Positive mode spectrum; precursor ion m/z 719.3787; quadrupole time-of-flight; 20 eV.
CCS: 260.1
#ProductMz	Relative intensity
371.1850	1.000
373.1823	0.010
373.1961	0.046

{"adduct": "[2M+Na]+", "formula": "C21H24N4O", "precursor_ion": "C42H48N8NaO2+", "rdbe": "12"}
